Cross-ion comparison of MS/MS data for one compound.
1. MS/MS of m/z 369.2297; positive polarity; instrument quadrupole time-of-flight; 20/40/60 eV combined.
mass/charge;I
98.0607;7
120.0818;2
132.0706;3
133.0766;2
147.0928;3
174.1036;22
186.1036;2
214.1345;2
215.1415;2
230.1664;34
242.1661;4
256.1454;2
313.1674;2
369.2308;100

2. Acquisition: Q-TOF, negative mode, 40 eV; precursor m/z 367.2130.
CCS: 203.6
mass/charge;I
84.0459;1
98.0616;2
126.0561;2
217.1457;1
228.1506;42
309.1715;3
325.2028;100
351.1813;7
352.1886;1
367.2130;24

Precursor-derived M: 368.2224 from 369.2297 as [M+H]+, 368.2203 from 367.2130 as [M-H]-.
- Molecular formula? C21H28N4O2
- Annotate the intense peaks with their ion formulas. from the [M+H]+ precursor, 242.1661 C15H20N3+, 230.1664 C14H20N3+, 174.1036 C10H12N3+, 98.0607 C5H8NO+
- Give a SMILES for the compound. n1(-c2cccc(C)c2)nc(C(C)(C)C)cc1NC(=O)C1CCN(C(C)=O)C1
